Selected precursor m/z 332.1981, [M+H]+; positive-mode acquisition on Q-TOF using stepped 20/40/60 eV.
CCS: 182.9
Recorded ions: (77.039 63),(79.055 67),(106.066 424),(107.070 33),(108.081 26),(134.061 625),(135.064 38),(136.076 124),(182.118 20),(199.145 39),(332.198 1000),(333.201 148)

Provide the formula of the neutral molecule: C18H25N3O3
SMILES: Cc1ccc(C(=O)N2CCC(C3OCCC3C(N)=O)CC2)c(C)n1
Which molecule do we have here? (2R,3S)-2-[1-(2,6-dimethylpyridine-3-carbonyl)piperidin-4-yl]oxolane-3-carboxamide
